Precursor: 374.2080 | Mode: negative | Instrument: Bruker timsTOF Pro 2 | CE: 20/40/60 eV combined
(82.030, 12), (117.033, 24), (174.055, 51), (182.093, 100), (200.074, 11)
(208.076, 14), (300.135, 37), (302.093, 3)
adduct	[M-H]-
formula	C20H29N3O4
fragments	300.135 C16H18N3O3-; 182.093 C8H12N3O2-; 174.055 C10H8NO2-
smiles	CC(C)COC(=O)N1CCCN(C(=O)CNC(=O)Cc2ccccc2)CC1
